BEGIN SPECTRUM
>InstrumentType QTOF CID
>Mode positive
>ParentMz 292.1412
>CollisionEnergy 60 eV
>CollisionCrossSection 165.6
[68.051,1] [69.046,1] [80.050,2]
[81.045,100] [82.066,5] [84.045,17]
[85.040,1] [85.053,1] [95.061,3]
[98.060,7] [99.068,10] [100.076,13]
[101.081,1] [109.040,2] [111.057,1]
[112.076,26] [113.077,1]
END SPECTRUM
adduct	[M+H]+
neutral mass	291.1331
precursor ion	C13H18N5O3+
fragments	112.076 C6H10NO+; 100.076 C5H10NO+; 98.060 C5H8NO+; 84.045 C4H6NO+; 81.045 C4H5N2+
diagnostic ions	100.076 = methylene-morpholinium
formula	C13H17N5O3
rdbe	8
groups	amide; morpholine; pyrazole
name	1-[(2R,3S)-2-methyl-3-(3-methyl-1,2,4-oxadiazol-5-yl)morpholin-4-yl]-2-(1H-pyrazol-1-yl)ethan-1-one
smiles	Cc1noc(C2C(C)OCCN2C(=O)Cn2cccn2)n1
